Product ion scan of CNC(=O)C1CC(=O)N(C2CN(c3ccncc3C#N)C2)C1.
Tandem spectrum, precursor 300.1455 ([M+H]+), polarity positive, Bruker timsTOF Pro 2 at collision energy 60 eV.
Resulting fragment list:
strong (>30%): 132.056 [C7H6N3+] 105.045 [C6H5N2+] 104.038 [C6H4N2+]
medium (5-30%): 158.071 [C9H8N3+] 157.064 131.061 [C8H7N2+] 130.040 [C7H4N3+] 118.053 [C7H6N2+] 103.030 [C6H3N2+] 92.038 [C5H4N2+] 78.034 [C5H4N+] 77.027 [C5H3N+]
CCS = 174.8
